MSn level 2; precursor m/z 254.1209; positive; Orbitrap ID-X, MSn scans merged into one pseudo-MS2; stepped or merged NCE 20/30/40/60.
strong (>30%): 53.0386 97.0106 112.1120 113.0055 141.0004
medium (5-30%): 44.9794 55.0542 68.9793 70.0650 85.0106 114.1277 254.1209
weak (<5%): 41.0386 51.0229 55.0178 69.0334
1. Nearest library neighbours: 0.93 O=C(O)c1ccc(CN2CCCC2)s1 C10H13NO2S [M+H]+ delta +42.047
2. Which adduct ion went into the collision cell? [M+H]+
3. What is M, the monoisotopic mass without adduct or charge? 253.1136
4. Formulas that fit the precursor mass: C13H19NO2S (-0.1 ppm), C11H13F2N5 (-1.1 ppm), C8H20ClN5S (+3.3 ppm), C10H17F2NO4 (+4.2 ppm), C10H20FNO3S (-4.6 ppm); 6 CHNOPSFCl formulas within 5 ppm
5. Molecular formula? C13H19NO2S
6. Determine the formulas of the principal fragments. 141.0004 C6H5O2S+; 113.0055 C5H5OS+; 112.1120 C7H14N+; 97.0106 C5H5S+; 53.0386 C4H5+
7. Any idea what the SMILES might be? CC1CCCC(C)N1Cc1ccc(C(=O)O)s1
